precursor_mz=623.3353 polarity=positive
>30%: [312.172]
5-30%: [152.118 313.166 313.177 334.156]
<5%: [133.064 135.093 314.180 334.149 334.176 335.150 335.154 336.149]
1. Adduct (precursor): [2M+H]+
2. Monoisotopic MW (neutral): 311.1634
3. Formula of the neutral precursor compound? C18H21N3O2
4. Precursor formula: C36H43N6O4+
5. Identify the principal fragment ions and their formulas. 312.172 C18H22N3O2+, 152.118 C8H14N3+
6. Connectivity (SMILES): O=C(Cc1ccc2c(c1)CCO2)N1CCCC(c2ccn[nH]2)C1
7. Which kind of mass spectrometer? Bruker timsTOF Pro 2
8. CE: 40 eV
9. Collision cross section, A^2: 248.8
